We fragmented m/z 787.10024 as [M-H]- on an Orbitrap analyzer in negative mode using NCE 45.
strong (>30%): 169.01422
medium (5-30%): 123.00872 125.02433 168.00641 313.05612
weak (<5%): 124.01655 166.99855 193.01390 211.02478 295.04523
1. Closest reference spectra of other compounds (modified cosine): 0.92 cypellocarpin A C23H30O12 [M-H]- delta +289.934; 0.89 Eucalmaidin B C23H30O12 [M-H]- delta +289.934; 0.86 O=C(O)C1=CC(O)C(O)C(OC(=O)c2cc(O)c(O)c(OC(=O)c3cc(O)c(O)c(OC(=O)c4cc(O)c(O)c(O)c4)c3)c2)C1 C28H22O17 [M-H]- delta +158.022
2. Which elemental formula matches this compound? C34H28O22
3. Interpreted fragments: 169.01422 C7H5O5-, 168.00641 C7H4O5-, 125.02433 C6H5O3-, 124.01655 C6H4O3-, 123.00872 C6H3O3-
4. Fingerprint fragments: 169.01422 = gallate
5. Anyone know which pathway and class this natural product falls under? Shikimates and Phenylpropanoids > Phenolic acids (C6-C1) > Gallotannins
6. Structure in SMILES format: O=C(OCC1OC(OC(=O)c2cc(O)c(O)c(O)c2)C(O)C(OC(=O)c2cc(O)c(O)c(O)c2)C1OC(=O)c1cc(O)c(O)c(O)c1)c1cc(O)c(O)c(O)c1
7. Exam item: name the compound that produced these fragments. 1,3,4,6-Tetragalloylglucose
8. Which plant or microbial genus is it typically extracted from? Euphorbia
